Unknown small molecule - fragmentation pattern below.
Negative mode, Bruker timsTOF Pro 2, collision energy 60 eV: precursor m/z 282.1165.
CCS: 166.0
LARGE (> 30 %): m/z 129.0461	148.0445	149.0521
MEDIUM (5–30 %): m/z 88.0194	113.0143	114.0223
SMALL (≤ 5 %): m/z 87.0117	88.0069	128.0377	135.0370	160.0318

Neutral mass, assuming [M-H]-: 282.1165 + 1.0073 = 283.1238 Da.
We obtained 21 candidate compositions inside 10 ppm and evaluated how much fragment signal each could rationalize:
C14H21NO3S -1.5 ppm, 74%
C15H14FN5 +1.6 ppm, 100%
C12H15F2N5O -2.4 ppm, 100%
C7H18FN7O2S +3.9 ppm, 95%
C14H19ClFN3 -4.9 ppm, 97%
Equal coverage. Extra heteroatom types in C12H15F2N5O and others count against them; C15H14FN5 stands (+1.6 ppm, RDBE 11).
Assigned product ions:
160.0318 C8H3FN3-, loss of C7H10N2
149.0521 C8H6FN2-, loss of C7H7N3
148.0445 C8H5FN2-, loss of C7H8N3
129.0461 C8H5N2-, loss of C7H8FN3
113.0143 C7HN2-, loss of C8H12FN3
88.0194 C6H2N-, loss of C9H11FN4
Annotated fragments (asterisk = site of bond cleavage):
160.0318 *N(*)Cc1nc2c(F)cccc2[nH]1
149.0521 *Cc1nc2c(F)cccc2[nH]1
148.0445 *Cc1nc2c(F)cccc2[nH]1
129.0461 *Cc1nc2c(*)cccc2[nH]1
Structure: Fc1cccc2[nH]c(CN3CCc4cncnc4C3)nc12 (C15H14FN5).
